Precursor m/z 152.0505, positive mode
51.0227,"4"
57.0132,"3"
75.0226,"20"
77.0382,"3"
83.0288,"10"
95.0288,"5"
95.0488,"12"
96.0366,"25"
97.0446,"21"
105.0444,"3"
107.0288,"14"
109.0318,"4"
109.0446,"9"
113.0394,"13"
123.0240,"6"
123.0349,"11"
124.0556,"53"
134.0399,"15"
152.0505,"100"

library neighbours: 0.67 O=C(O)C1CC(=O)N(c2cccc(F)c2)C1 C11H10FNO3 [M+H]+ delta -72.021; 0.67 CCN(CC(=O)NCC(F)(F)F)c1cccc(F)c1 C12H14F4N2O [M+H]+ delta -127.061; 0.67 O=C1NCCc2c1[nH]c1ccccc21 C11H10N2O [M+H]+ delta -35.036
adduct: [M+H-H2O]+
candidate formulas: C8H8FNO2 (-0.7 ppm), C3H9ClFN5 (+4.4 ppm)
formula: C8H8FNO2
fragments: 134.0399 C8H5FN+, 124.0556 C7H7FN+, 113.0394 C6H6FO+, 107.0288 C7H4F+, 97.0446 C6H6F+, 96.0366 C6H5F+, 95.0488 C6H7O+, 75.0226 C6H3+
diagnostic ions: 109.0446 = fluorobenzyl
smiles: CNc1ccc(F)cc1C(=O)O
instrument: Orbitrap ID-X
collision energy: merged NCE 20/30/45/60
